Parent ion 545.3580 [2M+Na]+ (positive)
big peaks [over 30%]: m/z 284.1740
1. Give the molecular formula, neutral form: C15H23N3O
2. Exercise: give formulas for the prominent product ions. 284.1740 C15H23N3NaO+
3. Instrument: Bruker timsTOF Pro 2
4. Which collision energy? 40 eV
5. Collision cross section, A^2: 236.1
